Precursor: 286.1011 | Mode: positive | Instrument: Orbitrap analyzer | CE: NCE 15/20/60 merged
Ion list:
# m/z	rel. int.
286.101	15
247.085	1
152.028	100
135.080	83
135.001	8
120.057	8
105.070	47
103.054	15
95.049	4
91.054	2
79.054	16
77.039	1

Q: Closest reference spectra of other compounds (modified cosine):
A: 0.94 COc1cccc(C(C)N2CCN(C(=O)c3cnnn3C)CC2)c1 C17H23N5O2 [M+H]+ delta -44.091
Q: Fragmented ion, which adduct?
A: [M+H]+
Q: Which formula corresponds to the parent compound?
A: C15H15N3OS
Q: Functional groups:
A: methoxy, benzene ring, thiophene, pyrimidine
Q: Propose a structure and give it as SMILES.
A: COc1ccc(C(C)Nc2ncnc3sccc23)cc1
